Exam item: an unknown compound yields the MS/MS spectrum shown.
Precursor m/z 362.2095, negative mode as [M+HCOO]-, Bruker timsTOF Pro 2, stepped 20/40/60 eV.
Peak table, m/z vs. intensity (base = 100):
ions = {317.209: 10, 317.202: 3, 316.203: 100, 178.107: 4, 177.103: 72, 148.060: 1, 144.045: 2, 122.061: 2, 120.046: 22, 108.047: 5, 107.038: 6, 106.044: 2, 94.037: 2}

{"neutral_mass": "317.2103", "formula": "C18H27N3O2", "rdbe": "7", "groups": "phenol; aniline nitrogen; urea; benzene ring; piperazine", "smiles": "CC1(C)CCCC1NC(=O)N1CCN(c2cccc(O)c2)CC1"}
